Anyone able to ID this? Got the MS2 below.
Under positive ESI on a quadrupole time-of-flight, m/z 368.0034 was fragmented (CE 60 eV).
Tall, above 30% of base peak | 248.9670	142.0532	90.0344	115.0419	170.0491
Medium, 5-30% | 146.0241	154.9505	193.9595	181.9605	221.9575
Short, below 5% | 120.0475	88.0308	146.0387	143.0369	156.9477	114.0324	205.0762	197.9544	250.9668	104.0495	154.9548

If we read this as [M+H-NH3]+, the neutral should be 368.0034 + 16.0193 = 384.0227 Da.
The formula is C17H13BrN4O2 (+1.3 ppm, RDBE 13).
So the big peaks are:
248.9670 C10H6BrN2O+, loss of C7H5NO
170.0491 C10H6N2O+, loss of C7H5BrNO
154.9505 C6H4Br+, loss of C11H7N3O2
146.0241 C8H4NO2+, loss of C9H7BrN2
142.0532 C9H6N2+, loss of C8H5BrNO2
90.0344 C6H4N+, loss of C11H7BrN2O2
88.0308 C7H4+, loss of C10H7BrN3O2
For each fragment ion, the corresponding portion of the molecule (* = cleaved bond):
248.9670 *C(=O)c1cnn(-c2cccc(Br)c2)c1
170.0491 *C(=O)c1cnn(-c2cccc(*)c2)c1
154.9505 *c1cccc(Br)c1
146.0241 *C(=O)Nc1ccccc1C(*)=O
Our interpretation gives 1-(3-bromophenyl)-N-(2-carbamoylphenyl)-1H-pyrazole-4-carboxamide (C17H13BrN4O2): NC(=O)c1ccccc1NC(=O)c1cnn(-c2cccc(Br)c2)c1
